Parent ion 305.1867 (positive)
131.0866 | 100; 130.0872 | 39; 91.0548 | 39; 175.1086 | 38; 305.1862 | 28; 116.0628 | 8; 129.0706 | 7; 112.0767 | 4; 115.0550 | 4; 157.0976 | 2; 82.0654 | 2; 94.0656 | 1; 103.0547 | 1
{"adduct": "[M+H]+", "neutral_mass": "304.1787", "formula": "C17H24N2O3", "rdbe": "7", "groups": "amide; alcohol; tertiary amine; benzene ring; pyrrolidine", "smiles": "O=C(CN1CC(O)CC1CO)NC1CCCc2ccccc21", "instrument": "Bruker timsTOF Pro 2", "collision_energy": "stepped 20/40/60 eV", "ccs": "177.7"}
